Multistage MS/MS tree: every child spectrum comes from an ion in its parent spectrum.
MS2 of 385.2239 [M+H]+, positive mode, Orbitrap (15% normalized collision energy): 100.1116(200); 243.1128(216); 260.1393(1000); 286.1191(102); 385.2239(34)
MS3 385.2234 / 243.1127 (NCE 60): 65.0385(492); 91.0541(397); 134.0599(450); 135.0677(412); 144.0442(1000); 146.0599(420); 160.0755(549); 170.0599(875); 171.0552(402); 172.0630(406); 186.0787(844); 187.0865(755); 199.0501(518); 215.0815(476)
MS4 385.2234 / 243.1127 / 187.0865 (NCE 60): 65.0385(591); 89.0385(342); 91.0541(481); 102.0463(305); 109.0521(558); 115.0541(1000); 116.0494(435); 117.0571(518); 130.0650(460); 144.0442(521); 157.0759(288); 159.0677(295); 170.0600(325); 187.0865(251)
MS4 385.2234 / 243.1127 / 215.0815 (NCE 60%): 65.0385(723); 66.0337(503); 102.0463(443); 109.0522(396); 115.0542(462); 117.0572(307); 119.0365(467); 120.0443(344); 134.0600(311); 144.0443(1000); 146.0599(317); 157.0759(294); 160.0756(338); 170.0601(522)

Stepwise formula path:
C21H29N4O3+, minus C7H14N2O gives C14H15N2O2+, minus C3H4O gives C11H11N2O+
C21H29N4O3+, minus C7H14N2O gives C14H15N2O2+, minus C2H4 gives C12H11N2O2+
FORMULA	C21H28N4O3
SMILES	CCOc1ccc(-c2ccc(=O)n(CCNC(=O)NC3CCCCC3)n2)cc1
